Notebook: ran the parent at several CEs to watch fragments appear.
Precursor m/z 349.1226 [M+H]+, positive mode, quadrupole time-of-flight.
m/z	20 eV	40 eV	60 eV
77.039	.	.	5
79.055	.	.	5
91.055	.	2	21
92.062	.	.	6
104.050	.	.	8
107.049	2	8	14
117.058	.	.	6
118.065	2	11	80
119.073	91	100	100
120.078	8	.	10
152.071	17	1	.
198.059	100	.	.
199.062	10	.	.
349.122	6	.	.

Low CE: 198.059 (C9H12NO2S+) most intense. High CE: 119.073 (C8H9N+) most intense.
Q: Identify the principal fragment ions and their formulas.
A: 198.059 C9H12NO2S+, 152.071 C8H10NO2+, 119.073 C8H9N+, 118.065 C8H8N+, 107.049 C7H7O+, 91.055 C7H7+
Q: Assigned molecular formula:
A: C17H20N2O4S
Q: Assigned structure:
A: CC(NC(=O)Cc1ccccc1O)c1ccccc1NS(C)(=O)=O
